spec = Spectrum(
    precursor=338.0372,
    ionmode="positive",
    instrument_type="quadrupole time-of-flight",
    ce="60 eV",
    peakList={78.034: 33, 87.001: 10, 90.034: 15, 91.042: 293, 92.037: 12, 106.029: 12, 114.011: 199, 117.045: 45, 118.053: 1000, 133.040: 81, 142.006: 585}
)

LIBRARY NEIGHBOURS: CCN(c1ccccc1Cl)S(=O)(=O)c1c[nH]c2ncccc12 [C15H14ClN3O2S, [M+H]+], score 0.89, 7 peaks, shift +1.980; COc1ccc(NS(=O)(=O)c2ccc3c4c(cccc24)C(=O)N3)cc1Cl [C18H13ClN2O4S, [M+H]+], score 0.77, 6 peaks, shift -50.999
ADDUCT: [M+H]+
NEUTRAL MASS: 337.0288
FORMULA: C14H12ClN3O3S
FRAGMENTS: 142.006 C6H5ClNO+; 118.053 C7H6N2+; 117.045 C7H5N2+; 114.011 C5H5ClN+; 91.042 C6H5N+
SMILES: COc1ccc(NS(=O)(=O)c2c[nH]c3ncccc23)cc1Cl
